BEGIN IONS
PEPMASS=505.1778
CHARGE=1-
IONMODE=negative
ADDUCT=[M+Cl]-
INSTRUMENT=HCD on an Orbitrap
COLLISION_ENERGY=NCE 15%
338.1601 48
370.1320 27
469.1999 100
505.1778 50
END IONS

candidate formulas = C18H31ClN10OS (-1.6 ppm), C19H32F2N2O9 (+1.7 ppm), C23H30N6O3S (-3.4 ppm); 108 CHNOPSFCl formulas within 5 ppm
formula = C23H30N6O3S
smiles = CCCn1c(=O)c2ccc(C(=O)NC3CCCC3)cc2n2c(SCC(=O)NC(C)C)nnc12
